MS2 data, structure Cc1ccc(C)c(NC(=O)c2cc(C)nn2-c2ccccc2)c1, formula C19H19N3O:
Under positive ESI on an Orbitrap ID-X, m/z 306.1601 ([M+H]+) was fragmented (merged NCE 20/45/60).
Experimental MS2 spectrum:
TALL, 30-100%: [159.092 [C10H11N2+] 185.071 [C11H9N2O+] 306.160 [C19H20N3O+]]
MEDIUM, 5-30%: [91.054 [C7H7+] 105.070 [C8H9+] 116.049 [C8H6N+] 117.057 [C8H7N+] 118.065 [C8H8N+] 130.065 [C9H8N+] 143.060 [C9H7N2+] 171.055 [C10H7N2O+]]
SHORT, 0-5%: [120.081 [C8H10N+]]
